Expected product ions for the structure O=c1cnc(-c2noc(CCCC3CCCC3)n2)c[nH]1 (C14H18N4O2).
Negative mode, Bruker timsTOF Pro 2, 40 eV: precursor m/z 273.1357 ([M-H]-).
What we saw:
Intense, 30-100% at m/z 134.0236.
Moderate, 5-30% at m/z 106.0291 [C6H4NO-] / 179.1187 [C10H15N2O-].
Faint, 0-5% at m/z 107.0132.
Ion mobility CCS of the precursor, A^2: 172.9
